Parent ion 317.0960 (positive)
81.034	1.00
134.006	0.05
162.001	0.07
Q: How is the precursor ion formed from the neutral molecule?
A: [M+H]+
Q: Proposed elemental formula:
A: C16H16N2O3S
Q: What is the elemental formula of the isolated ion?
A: C16H17N2O3S+
Q: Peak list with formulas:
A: 162.001 C8H4NOS+; 81.034 C5H5O+
Q: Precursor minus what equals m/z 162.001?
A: C8H13NO2
Q: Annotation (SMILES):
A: O=c1c2ccccc2nc(SCCCO)n1Cc1ccco1
Q: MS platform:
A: Bruker timsTOF Pro 2
Q: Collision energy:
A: 60 eV
Q: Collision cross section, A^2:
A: 167.7
